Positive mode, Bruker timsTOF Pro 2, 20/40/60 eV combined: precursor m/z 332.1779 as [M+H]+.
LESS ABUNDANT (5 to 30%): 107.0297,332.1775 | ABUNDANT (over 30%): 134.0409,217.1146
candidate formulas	C11H22FN9S (+1.0 ppm), C9H24F2N7O2P (+2.7 ppm), C18H22FN3O2 (+3.1 ppm), C10H21N9O4 (-3.1 ppm), C13H28F2NO4P (-5.4 ppm); 36 CHNOPSFCl formulas within 10 ppm
formula	C18H22FN3O2
fragments	217.1146 C13H14FN2+, 134.0409 C8H5FN+, 107.0297 C7H4F+
smiles	N#Cc1cccc(CN2CCCCC2C(=O)N2CCOCC2)c1F
